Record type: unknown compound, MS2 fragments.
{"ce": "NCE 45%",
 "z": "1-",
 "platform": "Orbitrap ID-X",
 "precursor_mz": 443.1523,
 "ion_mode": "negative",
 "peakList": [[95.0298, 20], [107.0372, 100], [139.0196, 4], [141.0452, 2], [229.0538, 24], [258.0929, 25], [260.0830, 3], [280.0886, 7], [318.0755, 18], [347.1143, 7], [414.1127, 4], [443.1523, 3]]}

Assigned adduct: [M-H]-. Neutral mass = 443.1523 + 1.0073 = 444.1596 Da.
112 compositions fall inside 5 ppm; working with C25H21FN4O3 (-0.4 ppm; RDBE 17).
Fragment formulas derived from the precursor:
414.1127 C23H15FN4O3-, loss of C2H5
347.1143 C19H15N4O3-, loss of C6H5F
318.0755 C17H10N4O3-, loss of C8H10F
280.0886 C16H11FN3O-, loss of C9H9NO2
260.0830 C16H10N3O-, loss of C9H10FNO2
229.0538 C11H6FN4O-, loss of C14H14O2
95.0298 C6H4F-, loss of C19H16N4O3
Fragment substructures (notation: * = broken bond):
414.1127 *Oc1ccc(NC(=O)c2cnn(-c3ccccc3)c2NC(=O)c2ccccc2F)cc1
347.1143 *C(=O)Nc1c(C(=O)Nc2ccc(OCC)cc2)cnn1-c1ccccc1
318.0755 *Oc1ccc(NC(=O)c2cnn(-c3ccccc3)c2NC(*)=O)cc1
280.0886 *c1cnn(-c2ccccc2)c1NC(=O)c1ccccc1F
Confirmed: CCOc1ccc(NC(=O)c2cnn(-c3ccccc3)c2NC(=O)c2ccccc2F)cc1 (C25H21FN4O3).
